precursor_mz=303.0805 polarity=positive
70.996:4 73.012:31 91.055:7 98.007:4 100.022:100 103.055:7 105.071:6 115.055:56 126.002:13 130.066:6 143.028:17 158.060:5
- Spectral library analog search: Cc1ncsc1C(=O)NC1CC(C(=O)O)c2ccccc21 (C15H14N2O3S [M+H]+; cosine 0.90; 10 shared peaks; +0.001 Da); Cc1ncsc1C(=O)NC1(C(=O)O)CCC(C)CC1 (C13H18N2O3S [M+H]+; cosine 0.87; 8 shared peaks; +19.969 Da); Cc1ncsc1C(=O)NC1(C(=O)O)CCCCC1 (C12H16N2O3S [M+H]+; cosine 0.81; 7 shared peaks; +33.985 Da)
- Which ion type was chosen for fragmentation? [M+H]+
- Elemental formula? C15H14N2O3S
- Report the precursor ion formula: C15H15N2O3S+
- Annotated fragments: 143.028 C5H7N2OS+; 126.002 C5H4NOS+; 115.055 C9H7+; 103.055 C8H7+; 100.022 C4H6NS+
- Characteristic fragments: 91.055 = benzyl/tropylium
- Please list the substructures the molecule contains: carboxylic acid, amide, benzene ring, thiazole
- Can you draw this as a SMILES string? Cc1ncsc1C(=O)NC1(C(=O)O)CCc2ccccc21
- Which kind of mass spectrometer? Bruker timsTOF Pro 2
- Collision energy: 60 eV
- CCS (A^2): 172.9
